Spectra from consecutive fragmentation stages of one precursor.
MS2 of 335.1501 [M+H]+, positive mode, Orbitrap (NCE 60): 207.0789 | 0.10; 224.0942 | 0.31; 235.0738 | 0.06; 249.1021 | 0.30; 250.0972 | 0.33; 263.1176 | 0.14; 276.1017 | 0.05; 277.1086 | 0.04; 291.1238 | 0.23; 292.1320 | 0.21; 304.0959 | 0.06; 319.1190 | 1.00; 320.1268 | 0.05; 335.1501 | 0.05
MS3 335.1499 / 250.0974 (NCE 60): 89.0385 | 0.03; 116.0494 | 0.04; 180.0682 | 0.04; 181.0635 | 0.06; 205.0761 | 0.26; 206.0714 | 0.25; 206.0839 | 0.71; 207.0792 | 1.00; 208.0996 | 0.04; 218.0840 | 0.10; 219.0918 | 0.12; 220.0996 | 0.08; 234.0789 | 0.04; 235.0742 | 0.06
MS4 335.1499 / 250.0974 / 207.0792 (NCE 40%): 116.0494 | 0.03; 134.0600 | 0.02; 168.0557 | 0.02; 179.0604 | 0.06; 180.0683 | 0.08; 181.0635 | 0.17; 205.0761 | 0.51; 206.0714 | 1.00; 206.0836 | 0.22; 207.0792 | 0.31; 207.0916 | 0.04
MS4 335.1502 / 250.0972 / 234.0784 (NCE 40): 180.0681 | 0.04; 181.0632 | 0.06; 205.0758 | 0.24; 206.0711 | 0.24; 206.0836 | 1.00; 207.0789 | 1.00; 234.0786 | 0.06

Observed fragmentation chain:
C19H19N4O2+, minus C4H7NO gives C15H12N3O+, minus C2H3O gives C13H9N3+
C19H19N4O2+, minus C4H7NO gives C15H12N3O+, minus H2N gives C15H10N2O+
FORMULA	C19H18N4O2
NAME	pimobendan
SMILES	COc1ccc(-c2nc3ccc(C4=NNC(=O)CC4C)cc3[nH]2)cc1
